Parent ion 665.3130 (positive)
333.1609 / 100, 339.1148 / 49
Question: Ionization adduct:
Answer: [2M+H]+
Question: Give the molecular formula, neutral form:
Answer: C21H20N2O2
Question: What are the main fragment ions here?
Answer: 333.1609 C21H21N2O2+
Question: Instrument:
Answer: Bruker timsTOF Pro 2
Question: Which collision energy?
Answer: 20 eV
Question: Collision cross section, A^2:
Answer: 249.9
